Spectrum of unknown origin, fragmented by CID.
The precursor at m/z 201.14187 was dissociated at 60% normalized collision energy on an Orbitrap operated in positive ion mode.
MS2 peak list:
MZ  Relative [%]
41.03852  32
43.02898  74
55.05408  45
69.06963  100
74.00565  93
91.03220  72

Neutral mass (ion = [M+H]+): 201.14187 - 1.0073 = 200.1346 Da.
Nothing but C10H20N2S fits inside 5 ppm (-0.6 ppm off, RDBE 2).
Explaining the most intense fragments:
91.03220 C2H7N2S+, loss of C8H14
74.00565 C2H4NS+, loss of C8H17N
69.06963 C5H9+, loss of C5H12N2S
55.05408 C4H7+, loss of C6H14N2S
43.02898 CH3N2+, loss of C9H18S
Which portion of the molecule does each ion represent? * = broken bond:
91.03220 *N=C(N*)SC
74.00565 *N=C(*)SC
Our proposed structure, CSC1=NC(C)(C)CCC(C)(C)N1, matches the formula C10H20N2S.
